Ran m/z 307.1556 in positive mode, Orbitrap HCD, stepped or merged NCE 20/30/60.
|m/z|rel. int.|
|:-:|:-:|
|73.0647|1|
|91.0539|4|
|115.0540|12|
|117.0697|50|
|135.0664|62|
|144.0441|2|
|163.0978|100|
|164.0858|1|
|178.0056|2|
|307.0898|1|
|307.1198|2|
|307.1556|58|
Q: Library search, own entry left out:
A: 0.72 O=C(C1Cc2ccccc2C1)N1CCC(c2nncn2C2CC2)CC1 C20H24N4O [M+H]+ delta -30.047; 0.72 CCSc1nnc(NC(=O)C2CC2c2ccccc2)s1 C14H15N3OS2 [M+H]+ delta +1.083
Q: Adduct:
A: [M+H]+
Q: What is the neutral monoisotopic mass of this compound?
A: 306.1481
Q: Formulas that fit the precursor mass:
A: C18H18N4O (+0.9 ppm), C14H23FO6 (+1.5 ppm), C8H16F2N10O (+2.2 ppm), C16H23N2O2P (-4.5 ppm); 12 CHNOPSFCl formulas within 5 ppm
Q: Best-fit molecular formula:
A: C18H18N4O
Q: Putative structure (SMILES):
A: CCn1c(NC(=O)C2Cc3ccccc3C2)nc2cccnc21
